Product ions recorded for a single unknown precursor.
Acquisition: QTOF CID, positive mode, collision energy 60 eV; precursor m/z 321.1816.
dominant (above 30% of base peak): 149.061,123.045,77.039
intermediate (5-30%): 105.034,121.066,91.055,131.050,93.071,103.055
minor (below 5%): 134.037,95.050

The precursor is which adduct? [M+H]+. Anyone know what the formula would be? C17H24N2O4. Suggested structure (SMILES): CNC(=O)CC1(O)CCCN(Cc2ccc3c(c2)OCCO3)C1.
